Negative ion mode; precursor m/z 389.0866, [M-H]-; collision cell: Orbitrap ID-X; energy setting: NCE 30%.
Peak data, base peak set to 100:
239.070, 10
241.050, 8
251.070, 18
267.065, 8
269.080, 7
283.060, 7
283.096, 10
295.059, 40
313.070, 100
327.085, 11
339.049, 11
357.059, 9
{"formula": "C19H18O9", "smiles": "COCc1c(O)c(C(=O)O)c(C)c2c1OC(=O)c1c(C)cc(O)c(CO)c1O2"}
